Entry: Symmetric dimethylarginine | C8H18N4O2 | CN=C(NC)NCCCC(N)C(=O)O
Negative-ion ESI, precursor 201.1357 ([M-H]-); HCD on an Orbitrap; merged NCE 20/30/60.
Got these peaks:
{"mz": 40.006, "int": 2}  {"mz": 55.030, "int": 26}(C2H3N2-)  {"mz": 86.072, "int": 2}(C3H8N3-)  {"mz": 113.072, "int": 2}(C5H9N2O-)  {"mz": 114.056, "int": 4}(C5H8NO2-)  {"mz": 126.103, "int": 3}(C6H12N3-)  {"mz": 131.082, "int": 100}(C5H11N2O2-)  {"mz": 170.093, "int": 22}(C7H12N3O2-)  {"mz": 201.136, "int": 8}(C8H17N4O2-)
